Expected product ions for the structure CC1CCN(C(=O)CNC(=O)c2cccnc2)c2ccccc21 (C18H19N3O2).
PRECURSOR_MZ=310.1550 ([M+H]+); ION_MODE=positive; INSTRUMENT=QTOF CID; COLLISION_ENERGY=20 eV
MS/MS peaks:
#1 pico 106.0294 intens. 119
#2 pico 120.0813 intens. 35
#3 pico 135.0560 intens. 802
#4 pico 148.1127 intens. 1000
#5 pico 163.0509 intens. 493
#6 pico 310.1558 intens. 342
Collision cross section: 186.8
